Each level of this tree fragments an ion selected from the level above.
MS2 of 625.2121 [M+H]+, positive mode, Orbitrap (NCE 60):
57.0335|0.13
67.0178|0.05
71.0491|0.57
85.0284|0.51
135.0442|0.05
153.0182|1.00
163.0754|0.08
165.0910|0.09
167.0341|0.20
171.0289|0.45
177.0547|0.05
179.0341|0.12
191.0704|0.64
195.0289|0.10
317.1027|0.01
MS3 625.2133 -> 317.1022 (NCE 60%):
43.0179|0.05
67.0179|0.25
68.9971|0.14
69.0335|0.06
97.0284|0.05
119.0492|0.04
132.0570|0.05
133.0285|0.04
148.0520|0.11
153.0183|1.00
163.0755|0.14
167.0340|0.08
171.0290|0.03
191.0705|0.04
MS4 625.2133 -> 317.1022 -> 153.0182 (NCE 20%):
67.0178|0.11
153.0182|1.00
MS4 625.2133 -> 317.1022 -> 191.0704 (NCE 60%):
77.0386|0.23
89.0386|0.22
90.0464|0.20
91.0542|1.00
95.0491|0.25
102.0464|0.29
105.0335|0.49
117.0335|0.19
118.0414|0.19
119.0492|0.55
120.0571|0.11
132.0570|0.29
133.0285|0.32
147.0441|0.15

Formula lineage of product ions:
C29H37O15+ -(C12H20O9)-> C17H17O6+ -(C10H12O2)-> C7H5O4+
C29H37O15+ -(C12H20O9)-> C17H17O6+ -(C6H6O3)-> C11H11O3+
formula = C29H36O15
class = Phenylpropanoids and polyketides > Flavonoids > Flavonoid glycosides
smiles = COc1ccc(C=CC(=O)c2c(O)cc(OC3OC(COC4OC(C)C(O)C(O)C4O)C(O)C(O)C3O)cc2OC)cc1O
name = Hesperidin methylchalcone
